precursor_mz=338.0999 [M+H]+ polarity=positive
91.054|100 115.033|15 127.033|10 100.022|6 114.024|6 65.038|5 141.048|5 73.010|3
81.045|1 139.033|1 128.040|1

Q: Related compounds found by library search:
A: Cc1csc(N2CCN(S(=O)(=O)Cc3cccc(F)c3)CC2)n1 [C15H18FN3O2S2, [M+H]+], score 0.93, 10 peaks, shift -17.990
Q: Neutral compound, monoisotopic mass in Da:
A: 337.0919
Q: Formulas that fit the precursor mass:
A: C12H20NO8P (-0.1 ppm), C15H19N3O2S2 (+2.2 ppm), C9H21FNO9P (-3.5 ppm), C10H20ClN7S2 (+4.8 ppm), C15H13F6NO (+7.4 ppm); 81 CHNOPSFCl formulas within 10 ppm
Q: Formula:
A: C15H19N3O2S2
Q: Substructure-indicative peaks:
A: 91.054 = benzyl/tropylium
Q: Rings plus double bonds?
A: 8
Q: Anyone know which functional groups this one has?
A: sulfonamide, benzene ring, piperazine, thiazole
Q: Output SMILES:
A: Cc1cnc(N2CCN(S(=O)(=O)Cc3ccccc3)CC2)s1
Q: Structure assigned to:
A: 1-(5-methyl-1,3-thiazol-2-yl)-4-phenylmethanesulfonylpiperazine
Q: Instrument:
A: Bruker timsTOF Pro 2
Q: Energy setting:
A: 60 eV
Q: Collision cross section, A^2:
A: 172.4
